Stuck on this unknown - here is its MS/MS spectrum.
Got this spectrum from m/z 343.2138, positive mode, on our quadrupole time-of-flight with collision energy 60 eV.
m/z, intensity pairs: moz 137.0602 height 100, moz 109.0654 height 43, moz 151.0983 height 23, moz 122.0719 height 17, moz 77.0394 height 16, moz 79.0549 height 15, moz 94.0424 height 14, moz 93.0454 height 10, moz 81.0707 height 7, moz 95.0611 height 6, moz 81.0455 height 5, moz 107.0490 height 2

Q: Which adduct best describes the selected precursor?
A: [M+H]+
Q: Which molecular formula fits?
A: C19H26N4O2
Q: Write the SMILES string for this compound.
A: COc1ccc(CNc2nccc(N(C)C)n2)c(OC2CCCC2)c1
Q: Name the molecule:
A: N2-{[2-(cyclopentyloxy)-4-methoxyphenyl]methyl}-N4,N4-dimethylpyrimidine-2,4-diamine
